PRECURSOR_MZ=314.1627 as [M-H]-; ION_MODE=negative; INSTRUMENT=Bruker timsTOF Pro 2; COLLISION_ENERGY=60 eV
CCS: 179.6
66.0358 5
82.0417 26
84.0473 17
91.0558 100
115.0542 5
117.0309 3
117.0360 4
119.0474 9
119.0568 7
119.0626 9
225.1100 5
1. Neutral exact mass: 315.1695
2. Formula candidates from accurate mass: C16H21N5O2 (+1.4 ppm), C11H27FN3O4P (-7.4 ppm), C14H20F3N5 (+9.2 ppm), C16H26FNO2S (+10.0 ppm); 24 CHNOPSFCl formulas within 10 ppm
3. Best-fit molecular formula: C16H21N5O2
4. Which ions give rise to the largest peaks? 117.0360 C8H5O-; 115.0542 C9H7-; 91.0558 C7H7-; 84.0473 C4H6NO-; 82.0417 C3H4N3-; 66.0358 C4H4N-
5. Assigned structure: Cn1ncnc1CNC(=O)N1CCOC(Cc2ccccc2)C1
